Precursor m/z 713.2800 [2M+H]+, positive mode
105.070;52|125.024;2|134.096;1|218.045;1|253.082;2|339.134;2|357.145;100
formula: C19H20N2O5
precursor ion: C38H41N4O10+
fragments: 357.145 C19H21N2O5+; 105.070 C8H9+
smiles: Cc1ccc(CN2CC(C(=O)NCc3ccc(C(=O)O)o3)CC2=O)cc1
instrument: Bruker timsTOF Pro 2
collision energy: stepped 20/40/60 eV
ccs: 250.4
